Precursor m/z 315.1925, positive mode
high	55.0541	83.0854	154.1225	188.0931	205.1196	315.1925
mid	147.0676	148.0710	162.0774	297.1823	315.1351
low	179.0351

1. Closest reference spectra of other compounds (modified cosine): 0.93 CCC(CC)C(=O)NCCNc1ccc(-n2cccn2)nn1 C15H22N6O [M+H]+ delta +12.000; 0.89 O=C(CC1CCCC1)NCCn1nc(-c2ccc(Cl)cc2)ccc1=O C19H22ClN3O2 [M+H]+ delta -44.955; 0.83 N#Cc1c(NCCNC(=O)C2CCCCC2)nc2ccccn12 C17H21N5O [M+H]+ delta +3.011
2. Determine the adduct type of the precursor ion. [M+H]+
3. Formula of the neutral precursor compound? C16H22N6O
4. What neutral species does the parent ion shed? H2O (water) to 297.1823
5. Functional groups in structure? amide, pyrazole
6. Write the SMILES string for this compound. O=C(NCCNc1ccc(-n2cccn2)nn1)C1CCCCC1
7. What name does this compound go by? N-(2-((6-(1H-pyrazol-1-yl)pyridazin-3-yl)amino)ethyl)cyclohexanecarboxamide
8. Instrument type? Orbitrap ID-X
9. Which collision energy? NCE 20/30/45/60 merged
